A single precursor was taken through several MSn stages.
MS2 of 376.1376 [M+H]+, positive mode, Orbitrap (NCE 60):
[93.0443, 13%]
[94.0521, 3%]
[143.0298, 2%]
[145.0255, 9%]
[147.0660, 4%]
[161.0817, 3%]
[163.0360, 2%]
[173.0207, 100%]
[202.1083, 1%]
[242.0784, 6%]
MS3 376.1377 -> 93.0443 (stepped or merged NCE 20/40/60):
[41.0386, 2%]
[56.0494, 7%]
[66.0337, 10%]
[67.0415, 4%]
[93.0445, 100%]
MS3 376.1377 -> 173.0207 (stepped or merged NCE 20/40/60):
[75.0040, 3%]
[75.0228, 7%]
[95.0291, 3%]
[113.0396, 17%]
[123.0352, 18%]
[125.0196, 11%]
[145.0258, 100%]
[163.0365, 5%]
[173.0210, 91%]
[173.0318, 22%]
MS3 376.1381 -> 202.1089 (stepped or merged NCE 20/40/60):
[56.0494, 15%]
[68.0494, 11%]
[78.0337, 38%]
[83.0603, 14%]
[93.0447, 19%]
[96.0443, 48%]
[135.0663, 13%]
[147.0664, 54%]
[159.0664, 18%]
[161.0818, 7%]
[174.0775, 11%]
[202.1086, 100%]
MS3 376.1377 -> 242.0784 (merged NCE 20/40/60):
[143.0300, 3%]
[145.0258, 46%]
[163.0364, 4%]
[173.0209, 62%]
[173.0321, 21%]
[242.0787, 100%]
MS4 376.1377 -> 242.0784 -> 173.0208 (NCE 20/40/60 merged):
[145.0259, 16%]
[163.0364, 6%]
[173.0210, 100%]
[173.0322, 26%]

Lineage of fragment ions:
C18H17F3N5O+ -(C13H12F3N3O)-> C5H5N2+
C18H17F3N5O+ -(C10H13N5)-> C8H4F3O+
C18H17F3N5O+ -(C8H5F3O)-> C10H12N5+
C18H17F3N5O+ -(C6H6N4)-> C12H11F3NO+ -(C4H7N)-> C8H4F3O+
{"formula": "C18H16F3N5O", "smiles": "O=C(c1ccc(C(F)(F)F)cc1)N1CCN(c2nnc3ccccn23)CC1", "name": "1-{[1,2,4]TRIAZOLO[4,3-A]PYRIDIN-3-YL}-4-[4-(TRIFLUOROMETHYL)BENZOYL]PIPERAZINE"}
